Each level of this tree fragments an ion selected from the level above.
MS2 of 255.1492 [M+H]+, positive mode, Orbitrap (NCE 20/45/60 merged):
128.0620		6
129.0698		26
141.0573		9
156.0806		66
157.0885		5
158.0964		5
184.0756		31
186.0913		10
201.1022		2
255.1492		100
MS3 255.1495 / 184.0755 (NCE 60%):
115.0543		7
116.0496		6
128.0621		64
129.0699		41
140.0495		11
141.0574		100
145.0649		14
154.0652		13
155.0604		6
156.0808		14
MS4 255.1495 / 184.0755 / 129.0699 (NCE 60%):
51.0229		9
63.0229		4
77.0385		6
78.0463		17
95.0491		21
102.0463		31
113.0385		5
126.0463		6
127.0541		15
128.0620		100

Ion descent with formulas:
C16H19N2O+, minus C4H9N gives C12H10NO+, minus C2HNO gives C10H9+
FORMULA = C16H18N2O
SMILES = Cc1ccc2nc(C)c(C(=O)NCC3CC3)cc2c1
